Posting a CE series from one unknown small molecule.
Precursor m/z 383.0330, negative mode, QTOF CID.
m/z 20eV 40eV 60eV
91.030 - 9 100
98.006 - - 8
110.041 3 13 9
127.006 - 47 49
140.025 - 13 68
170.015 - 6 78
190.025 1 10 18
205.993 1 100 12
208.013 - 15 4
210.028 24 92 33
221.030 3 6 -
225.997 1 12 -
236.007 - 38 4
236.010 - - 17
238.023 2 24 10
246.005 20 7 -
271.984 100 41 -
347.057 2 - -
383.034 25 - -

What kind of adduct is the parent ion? [M-H]-. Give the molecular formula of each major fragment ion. 271.984 C10H2ClF3N3O-, 246.005 C9H4ClF3N3-, 238.023 C10H3F3N3O-, 236.007 C10HF3N3O-, 225.997 C9H3ClF2N3-, 210.028 C9H3F3N3-, 205.993 C9H2ClFN3-, 140.025 C8H2N3-. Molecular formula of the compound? C16H9ClF4N4O. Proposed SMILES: O=C(Nc1cccc(F)c1)c1cnn(-c2ncccc2Cl)c1C(F)(F)F. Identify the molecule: 1-(3-chloropyridin-2-yl)-N-(3-fluorophenyl)-5-(trifluoromethyl)-1H-pyrazole-4-carboxamide.
